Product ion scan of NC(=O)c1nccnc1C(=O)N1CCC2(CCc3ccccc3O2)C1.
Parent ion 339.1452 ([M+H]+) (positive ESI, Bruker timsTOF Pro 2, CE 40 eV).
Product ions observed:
322.120   26 / 294.088   6 / 216.078   14 / 190.124   5 / 173.097   14 / 162.031   5 / 150.031   8 / 145.065   100 / 131.050   10 / 117.071   16 / 115.055   5 / 107.050   10
